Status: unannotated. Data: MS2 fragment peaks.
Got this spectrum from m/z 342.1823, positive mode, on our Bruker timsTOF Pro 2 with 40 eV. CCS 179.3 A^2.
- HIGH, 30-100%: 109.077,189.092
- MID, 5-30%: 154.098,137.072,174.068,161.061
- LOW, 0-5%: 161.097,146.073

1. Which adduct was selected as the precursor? [M+H]+
2. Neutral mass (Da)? 341.1739
3. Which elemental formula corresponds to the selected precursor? C19H24N3O3+
4. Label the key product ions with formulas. 189.092 C12H13O2+, 154.098 C7H12N3O+, 109.077 C6H9N2+
5. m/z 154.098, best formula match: C7H12N3O+
6. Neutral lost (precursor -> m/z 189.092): C7H11N3O
7. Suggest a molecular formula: C19H23N3O3
8. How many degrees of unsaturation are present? 10
9. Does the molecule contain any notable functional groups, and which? amide; methoxy; benzene ring; furan; pyrazole
10. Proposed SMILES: COc1ccc2oc(C(C)NC(=O)Cc3c(C)n[nH]c3C)c(C)c2c1
